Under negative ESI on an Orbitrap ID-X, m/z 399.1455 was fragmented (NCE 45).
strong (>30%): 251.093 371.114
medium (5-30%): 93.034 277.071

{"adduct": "[M-H]-", "formula": "C23H20N4O3", "smiles": "C(C)Oc1ccccc1C(=O)Nc1ccc(-n2c(C)nc3ncccc3c2=O)cc1"}
